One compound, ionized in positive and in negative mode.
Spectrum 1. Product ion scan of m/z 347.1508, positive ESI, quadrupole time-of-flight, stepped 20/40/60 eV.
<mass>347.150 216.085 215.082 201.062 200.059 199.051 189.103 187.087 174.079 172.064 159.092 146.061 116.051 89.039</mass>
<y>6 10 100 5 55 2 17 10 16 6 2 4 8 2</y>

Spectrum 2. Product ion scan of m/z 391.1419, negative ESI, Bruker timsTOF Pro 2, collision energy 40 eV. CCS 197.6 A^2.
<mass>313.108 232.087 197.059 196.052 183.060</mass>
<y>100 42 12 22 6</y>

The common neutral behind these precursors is 346.1435 from 347.1508 as [M+H]+; 346.1437 from 391.1419 as [M+HCOO]-.
Formula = C20H18N4O2
Fragments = from the [M+HCOO]- precursor, 313.108 C19H13N4O-; 196.052 C11H6N3O-
Smiles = COc1ccccc1-c1nn(C)cc1C(=O)NCc1cccc(C#N)c1
